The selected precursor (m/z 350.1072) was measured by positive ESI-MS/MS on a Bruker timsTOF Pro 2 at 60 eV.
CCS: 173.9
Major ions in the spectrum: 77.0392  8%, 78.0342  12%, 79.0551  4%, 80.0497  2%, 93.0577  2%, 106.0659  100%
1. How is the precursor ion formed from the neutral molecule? [M+H]+
2. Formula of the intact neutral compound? C18H15N5OS
3. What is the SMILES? c1ccc(CCSc2nc3c(cnn3-c3ccccc3)c(=O)[nH]2)cn1
